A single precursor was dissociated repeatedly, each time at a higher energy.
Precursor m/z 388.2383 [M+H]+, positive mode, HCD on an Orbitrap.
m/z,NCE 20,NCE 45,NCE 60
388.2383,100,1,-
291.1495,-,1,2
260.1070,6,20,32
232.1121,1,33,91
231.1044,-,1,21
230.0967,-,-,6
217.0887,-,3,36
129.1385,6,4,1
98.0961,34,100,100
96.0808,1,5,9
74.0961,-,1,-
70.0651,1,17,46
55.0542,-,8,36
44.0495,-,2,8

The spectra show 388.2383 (C25H30N3O+) as the strongest signal at low energy, with 98.0961 (C6H12N+) taking its place at high energy.
- Give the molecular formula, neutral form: C25H29N3O
- Structure, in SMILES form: c12ccccc1nc(C)c(CC(=O)N(C)C1CCN(C)CC1)c2-c1ccccc1
- Name: N-methyl-2-(2-methyl-4-phenylquinolin-3-yl)-N-(1-methylpiperidin-4-yl)acetamide
